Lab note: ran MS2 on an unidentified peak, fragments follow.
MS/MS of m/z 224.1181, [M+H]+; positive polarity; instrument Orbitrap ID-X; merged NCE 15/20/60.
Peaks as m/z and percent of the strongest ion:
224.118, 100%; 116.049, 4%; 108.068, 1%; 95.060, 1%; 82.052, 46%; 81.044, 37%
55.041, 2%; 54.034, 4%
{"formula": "C14H13N3", "groups": "nitrile; benzene ring; imidazole", "smiles": "N#Cc1ccc(C2CCCc3cncn32)cc1", "name": "Fadrozole"}
